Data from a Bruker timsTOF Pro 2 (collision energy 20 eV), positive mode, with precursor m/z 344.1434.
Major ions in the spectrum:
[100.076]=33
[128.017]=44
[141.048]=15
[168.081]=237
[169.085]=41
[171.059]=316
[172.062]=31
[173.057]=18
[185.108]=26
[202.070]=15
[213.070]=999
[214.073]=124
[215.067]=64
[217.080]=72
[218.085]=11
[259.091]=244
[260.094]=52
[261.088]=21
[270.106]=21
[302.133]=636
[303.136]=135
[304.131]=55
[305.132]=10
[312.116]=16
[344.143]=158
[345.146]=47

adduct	[M+H]+
neutral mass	343.1354
candidate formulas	C11H21N9S2 (0.0 ppm), C18H21N3O2S (+2.0 ppm), C23H18FNO (-3.3 ppm), C10H25N5O4S2 (+3.9 ppm), C10H26ClN7S2 (-5.4 ppm); 60 CHNOPSFCl formulas within 10 ppm
formula	C18H21N3O2S
smiles	c1(C#C)cccc(N(C)Cc2csc(N(CCOC)C(C)=O)n2)c1
name	N-(4-{[(3-ethynylphenyl)(methyl)amino]methyl}-1,3-thiazol-2-yl)-N-(2-methoxyethyl)acetamide
